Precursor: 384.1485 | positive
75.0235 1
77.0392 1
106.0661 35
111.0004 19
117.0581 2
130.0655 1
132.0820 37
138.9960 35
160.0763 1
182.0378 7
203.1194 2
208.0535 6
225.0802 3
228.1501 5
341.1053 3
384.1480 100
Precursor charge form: [M+H]+. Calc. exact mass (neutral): 383.1401. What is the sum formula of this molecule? C21H22ClN3O2. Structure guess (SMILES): O=C1Nc2ccccc2CCC1N1CCN(C(=O)c2cccc(Cl)c2)CC1. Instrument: Bruker timsTOF Pro 2. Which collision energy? stepped 20/40/60 eV. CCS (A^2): 197.1.
